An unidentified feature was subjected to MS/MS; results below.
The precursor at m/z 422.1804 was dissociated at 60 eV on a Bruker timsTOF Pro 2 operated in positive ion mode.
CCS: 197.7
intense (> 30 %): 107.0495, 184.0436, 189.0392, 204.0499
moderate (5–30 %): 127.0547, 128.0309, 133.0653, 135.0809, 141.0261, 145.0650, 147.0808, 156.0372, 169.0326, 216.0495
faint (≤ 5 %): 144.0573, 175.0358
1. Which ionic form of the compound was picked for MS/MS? [M+H]+
2. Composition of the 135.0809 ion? C9H11O+
3. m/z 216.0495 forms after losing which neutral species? C13H18O2
4. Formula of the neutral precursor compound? C20H22F3N5O2
5. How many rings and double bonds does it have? 11
6. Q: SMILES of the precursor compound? n1nc2ccc(NCC3(c4ccc(OCC)cc4)CCOCC3)nn2c1C(F)(F)F
